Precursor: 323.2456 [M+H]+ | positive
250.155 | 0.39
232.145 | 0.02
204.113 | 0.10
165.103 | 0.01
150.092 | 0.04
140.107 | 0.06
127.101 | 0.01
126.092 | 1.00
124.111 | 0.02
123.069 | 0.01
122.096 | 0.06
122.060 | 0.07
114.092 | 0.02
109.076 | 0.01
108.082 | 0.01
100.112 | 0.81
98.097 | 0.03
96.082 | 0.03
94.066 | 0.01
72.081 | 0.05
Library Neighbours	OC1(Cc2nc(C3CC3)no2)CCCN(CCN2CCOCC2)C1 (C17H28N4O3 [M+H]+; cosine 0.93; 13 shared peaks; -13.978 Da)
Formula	C17H30N4O2
Neutral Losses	C4H11N (diethylamine) to 250.155
Rdbe	5
Smiles	CCN(CC)CCN1CCCC(O)(Cc2nc(C3CC3)no2)C1
Instrument	Bruker timsTOF Pro 2
Collision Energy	40 eV
Ccs	177.2
